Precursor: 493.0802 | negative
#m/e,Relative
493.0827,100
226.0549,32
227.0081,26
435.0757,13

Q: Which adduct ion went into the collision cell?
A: [M-H]-
Q: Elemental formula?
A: C22H27BrN2O4S
Q: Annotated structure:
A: Cc1cc(OCC(=O)Nc2ccc(S(=O)(=O)N3CCCC3)cc2)c(C(C)C)cc1Br
Q: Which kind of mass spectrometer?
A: Orbitrap ID-X
Q: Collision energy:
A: 20% (normalized)
